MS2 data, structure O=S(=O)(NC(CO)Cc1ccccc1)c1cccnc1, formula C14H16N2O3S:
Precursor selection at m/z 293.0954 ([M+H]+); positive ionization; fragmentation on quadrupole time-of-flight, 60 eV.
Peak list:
68.0490=3;
78.0337=15;
79.0416=100;
91.0546=26;
96.0446=19;
103.0538=2;
105.0692=2;
115.0549=2;
159.0226=18
